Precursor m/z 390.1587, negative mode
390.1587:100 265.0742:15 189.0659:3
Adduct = [M-H]-
Formula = C20H26ClN3O3
Precursor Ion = C20H25ClN3O3-
Fragments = 265.0742 C13H14ClN2O2-
Smiles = N(C(=O)C1CCCN(C(=O)c2ccc(Cl)cc2)C1)C1CC(=O)N(C(C)C)C1
Instrument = Orbitrap ID-X
Collision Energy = NCE 20%
